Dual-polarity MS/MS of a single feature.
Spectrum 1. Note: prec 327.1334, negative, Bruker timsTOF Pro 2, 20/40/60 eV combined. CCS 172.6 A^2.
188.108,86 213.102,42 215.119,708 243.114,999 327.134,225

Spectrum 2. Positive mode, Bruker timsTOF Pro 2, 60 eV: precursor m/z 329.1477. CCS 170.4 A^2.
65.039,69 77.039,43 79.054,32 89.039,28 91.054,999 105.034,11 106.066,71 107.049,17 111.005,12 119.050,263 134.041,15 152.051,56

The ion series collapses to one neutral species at 328.1407 from 327.1334 as [M-H]-, 328.1404 from 329.1477 as [M+H]+.
FORMULA	C16H19F3N2O2
FRAGMENTS	from the [M+H]+ precursor, 119.050 C8H7O+, 106.066 C7H8N+, 91.054 C7H7+, 77.039 C6H5+, 65.039 C5H5+
SMILES	O=C(CC(F)(F)F)NCc1cccc(C(=O)N2CCCCC2)c1
NAME	3,3,3-trifluoro-N-{[3-(piperidine-1-carbonyl)phenyl]methyl}propanamide
